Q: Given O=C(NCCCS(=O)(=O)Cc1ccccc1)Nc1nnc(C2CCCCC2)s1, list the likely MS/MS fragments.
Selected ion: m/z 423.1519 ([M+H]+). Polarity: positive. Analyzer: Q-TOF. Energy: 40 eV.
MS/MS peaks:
INTENSE [>30%]: 214.090 [C10H16NO2S+], 210.071 [C9H12N3OS+], 184.091 [C8H14N3S+], 91.055 [C7H7+]
MODERATE [5-30%]: 186.088
FAINT [<5%]: 216.087, 212.066, 167.064 [C8H11N2S+], 142.069, 107.016 [C3H7O2S+], 106.033 [C3H8NOS+], 75.001
CCS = 202.6
